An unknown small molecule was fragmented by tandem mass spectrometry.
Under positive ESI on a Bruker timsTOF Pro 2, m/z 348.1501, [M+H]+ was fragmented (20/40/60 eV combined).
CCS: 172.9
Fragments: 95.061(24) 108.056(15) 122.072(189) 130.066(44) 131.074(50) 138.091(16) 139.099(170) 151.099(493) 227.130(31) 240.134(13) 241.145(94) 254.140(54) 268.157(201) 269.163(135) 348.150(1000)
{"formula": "C16H21N5O2S", "groups": "aniline nitrogen, sulfonamide, benzene ring, pyrimidine", "name": "4-(1-methanesulfonyl-2,3,4,5-tetrahydro-1H-1,4-benzodiazepin-4-yl)-N,N-dimethylpyrimidin-2-amine", "smiles": "CN(C)c1nccc(N2CCN(S(C)(=O)=O)c3ccccc3C2)n1"}
